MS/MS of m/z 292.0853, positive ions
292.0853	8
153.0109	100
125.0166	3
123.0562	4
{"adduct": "[M+H]+", "formula": "C14H14ClN3O2", "groups": "amide, benzene ring, aryl chloride", "smiles": "c1(Cl)cc(C)cc(C(=O)NCc2nnc(C3CC3)o2)c1", "name": "3-chloro-N-[(5-cyclopropyl-1,3,4-oxadiazol-2-yl)methyl]-5-methylbenzamide", "instrument": "Bruker timsTOF Pro 2", "collision_energy": "20 eV", "ccs": "172.7"}
